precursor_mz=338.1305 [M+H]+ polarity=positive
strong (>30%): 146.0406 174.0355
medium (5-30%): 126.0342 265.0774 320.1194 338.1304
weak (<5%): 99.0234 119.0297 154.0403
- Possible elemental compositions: C13H21ClF5NO (+0.1 ppm), C19H16FN3O2 (+1.7 ppm), C9H17F2N9OS (-3.7 ppm), C17H15F4N3 (+8.9 ppm); 61 CHNOPSFCl formulas within 10 ppm
- Molecular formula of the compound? C19H16FN3O2
- PRECURSOR_FORMULA: C19H17FN3O2+
- Annotated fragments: 320.1194 C19H15FN3O+, 265.0774 C16H10FN2O+, 174.0355 C10H5FNO+, 146.0406 C9H5FN+, 126.0342 C9H4N+
- Which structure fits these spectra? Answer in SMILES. CC(=O)N(C)c1ccc(NC(=O)c2cc(F)cc3cccnc23)cc1
- MS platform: Bruker timsTOF Pro 2
- Energy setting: 20/40/60 eV combined
- CCS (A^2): 186.8
